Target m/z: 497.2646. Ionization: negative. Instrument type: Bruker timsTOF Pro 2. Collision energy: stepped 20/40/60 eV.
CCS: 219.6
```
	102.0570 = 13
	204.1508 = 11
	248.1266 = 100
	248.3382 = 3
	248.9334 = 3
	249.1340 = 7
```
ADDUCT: [2M-H]-
FORMULA: C14H19NO3
RDBE: 6
SMILES: CC(Cc1ccccc1)C(=O)NCCCC(=O)O
